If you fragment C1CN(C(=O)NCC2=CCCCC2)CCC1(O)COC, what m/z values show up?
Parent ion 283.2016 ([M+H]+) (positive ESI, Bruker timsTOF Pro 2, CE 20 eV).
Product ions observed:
large: 146.1180 [C7H16NO2+],283.2021 [C15H27N2O3+],128.1075 [C7H14NO+],96.0813 [C6H10N+]
medium: 265.1914 [C15H25N2O2+],154.0867 [C8H12NO2+],172.0974 [C8H14NO3+],189.1237 [C8H17N2O3+]
small: 233.1651 [C14H21N2O+],171.1132 [C8H15N2O2+],140.0716 [C7H10NO2+],139.0876 [C7H11N2O+]
Ion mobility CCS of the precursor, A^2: 171.9
